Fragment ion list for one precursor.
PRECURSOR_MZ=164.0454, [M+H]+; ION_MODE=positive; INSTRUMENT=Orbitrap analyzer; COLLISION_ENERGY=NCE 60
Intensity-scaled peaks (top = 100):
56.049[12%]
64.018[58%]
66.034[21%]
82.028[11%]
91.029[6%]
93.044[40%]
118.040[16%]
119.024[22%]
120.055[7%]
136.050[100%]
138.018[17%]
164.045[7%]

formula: C7H5N3O2
smiles: O=C(O)c1ccc2nncn2c1
